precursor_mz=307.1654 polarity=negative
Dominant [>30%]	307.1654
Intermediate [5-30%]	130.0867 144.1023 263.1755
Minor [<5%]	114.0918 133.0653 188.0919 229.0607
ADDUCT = [M-H]-
CANDIDATE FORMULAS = C9H21FN8O3 (+2.0 ppm), C16H24N2O4 (-3.0 ppm), C14H23F3N2O2 (+4.9 ppm); 10 CHNOPSFCl formulas within 5 ppm
FORMULA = C16H24N2O4
FRAGMENTS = 263.1755 C15H23N2O2-; 144.1023 C7H14NO2-; 130.0867 C6H12NO2-; 114.0918 C6H12NO-
NP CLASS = Amino acids and Peptides; Small peptides
SMILES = CC(C)CC(NC(=O)C(O)C(N)Cc1ccccc1)C(=O)O
NAME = Bestatin
MAIN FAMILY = Streptomycetaceae
INSTRUMENT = Orbitrap ID-X
COLLISION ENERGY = NCE 20
